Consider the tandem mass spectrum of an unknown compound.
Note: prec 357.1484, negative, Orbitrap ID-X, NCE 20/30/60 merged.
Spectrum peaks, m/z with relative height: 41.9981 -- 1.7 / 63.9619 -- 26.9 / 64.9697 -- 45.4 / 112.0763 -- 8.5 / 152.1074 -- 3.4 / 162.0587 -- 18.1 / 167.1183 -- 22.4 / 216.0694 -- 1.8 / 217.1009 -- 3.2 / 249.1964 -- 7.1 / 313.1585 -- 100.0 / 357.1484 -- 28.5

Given [M-H]-, one obtains M = 357.1484 + 1.0073 = 358.1557 Da.
Got 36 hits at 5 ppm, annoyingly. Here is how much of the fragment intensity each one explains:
C14H28F2N2O2S2 -1.0 ppm, 100%
C10H27N6O4PS +1.3 ppm, 100%
C16H26N2O5S -1.6 ppm, 100%
C13H27FN2O6S -4.8 ppm, 100%
Fragment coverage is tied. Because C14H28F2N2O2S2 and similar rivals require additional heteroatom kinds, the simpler C16H26N2O5S is chosen (-1.6 ppm; RDBE 5).
Subformula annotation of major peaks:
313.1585 C15H25N2O3S-, loss of carbon dioxide (CO2)
162.0587 C6H12NO2S-, loss of C10H13NO3
112.0763 C6H10NO-, loss of C10H15NO4S
64.9697 HO2S-, loss of C16H24N2O3
63.9619 O2S-, loss of C16H25N2O3
Product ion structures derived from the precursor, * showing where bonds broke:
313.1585 *C1CCN(S(=O)(=O)C2CN(C(=O)C3CCCC3)C2)C1CC
162.0587 *C1CCN(S(*)(=O)=O)C1CC
112.0763 *N(*)C(=O)C1CCCC1
Hence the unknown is CCC1C(C(=O)O)CCN1S(=O)(=O)C1CN(C(=O)C2CCCC2)C1, corresponding to C16H26N2O5S.
